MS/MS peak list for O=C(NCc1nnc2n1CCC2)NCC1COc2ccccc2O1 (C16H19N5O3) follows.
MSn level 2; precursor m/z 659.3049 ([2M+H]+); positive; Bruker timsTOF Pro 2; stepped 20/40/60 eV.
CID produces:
330.157:100 139.099:45 165.078:13 122.072:7
